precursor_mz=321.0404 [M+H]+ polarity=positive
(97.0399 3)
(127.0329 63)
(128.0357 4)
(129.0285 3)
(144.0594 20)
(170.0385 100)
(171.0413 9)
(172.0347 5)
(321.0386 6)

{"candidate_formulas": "C9H10F2N6OS2 (+1.8 ppm), C8H7ClF2N8O2 (-5.4 ppm), C18H9ClN2O2 (-6.7 ppm); 94 CHNOPSFCl formulas within 10 ppm", "formula": "C9H10F2N6OS2", "smiles": "n1nc(C(F)F)sc1NC(=O)NCc1csc(NC)n1", "instrument": "Bruker timsTOF Pro 2", "collision_energy": "20 eV", "ccs": "168.3"}
